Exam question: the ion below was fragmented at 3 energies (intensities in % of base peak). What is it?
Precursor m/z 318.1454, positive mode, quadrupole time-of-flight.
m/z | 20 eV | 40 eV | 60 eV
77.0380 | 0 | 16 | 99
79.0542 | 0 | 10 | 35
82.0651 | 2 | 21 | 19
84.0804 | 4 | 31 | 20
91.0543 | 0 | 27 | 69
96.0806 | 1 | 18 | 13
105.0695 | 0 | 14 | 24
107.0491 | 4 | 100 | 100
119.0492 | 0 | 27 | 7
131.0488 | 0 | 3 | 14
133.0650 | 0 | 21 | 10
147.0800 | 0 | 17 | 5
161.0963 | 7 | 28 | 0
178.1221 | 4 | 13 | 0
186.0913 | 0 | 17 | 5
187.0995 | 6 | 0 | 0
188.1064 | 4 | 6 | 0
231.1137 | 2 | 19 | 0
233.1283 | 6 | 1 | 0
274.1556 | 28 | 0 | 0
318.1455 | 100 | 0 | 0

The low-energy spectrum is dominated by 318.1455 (C16H20N3O4+), the high-energy spectrum by 107.0491 (C7H7O+).
Q: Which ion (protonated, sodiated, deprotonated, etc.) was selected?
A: [M+H]+
Q: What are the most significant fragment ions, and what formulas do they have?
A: 274.1556 C15H20N3O2+, 186.0913 C12H12NO+, 178.1221 C11H16NO+, 161.0963 C11H13O+, 147.0800 C10H11O+, 133.0650 C9H9O+, 131.0488 C9H7O+, 119.0492 C8H7O+
Q: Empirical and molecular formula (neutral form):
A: C16H19N3O4
Q: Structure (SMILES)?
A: Cc1nn(CC(=O)N2CCC(COc3ccccc3)C2)c(=O)o1
